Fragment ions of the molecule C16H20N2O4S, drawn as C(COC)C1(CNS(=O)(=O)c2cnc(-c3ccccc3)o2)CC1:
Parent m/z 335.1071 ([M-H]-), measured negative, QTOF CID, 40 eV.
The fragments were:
intense (over 30%): 158.0489,144.0455,116.0500
moderate (5 to 30%): 117.0341
faint (up to 5%): 102.0359,303.0789,335.1073,143.0612,160.0387
